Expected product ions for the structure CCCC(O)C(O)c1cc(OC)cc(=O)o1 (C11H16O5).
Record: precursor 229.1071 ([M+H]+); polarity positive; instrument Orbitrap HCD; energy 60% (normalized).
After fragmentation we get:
69.033 <100.0> "C4H5O+"
55.054 <51.0> "C4H7+"
125.023 <33.7> "C6H5O3+"
111.044 <29.8> "C6H7O2+"
83.049 <26.7> "C5H7O+"
68.025 <26.6> "C4H4O+"
53.038 <22.5> "C4H5+"
41.039 <14.2> "C3H5+"
57.070 <12.1> "C4H9+"
79.018 <10.4> "C5H3O+"
43.054 <10.0> "C3H7+"
68.997 <9.2>
95.049 <9.1> "C6H7O+"
55.018 <7.5> "C3H3O+"
95.013 <7.1> "C5H3O2+"
127.039 <6.7> "C6H7O3+"
97.028 <6.1> "C5H5O2+"
43.018 <6.0> "C2H3O+"
81.033 <5.6> "C5H5O+"
65.038 <5.6> "C5H5+"
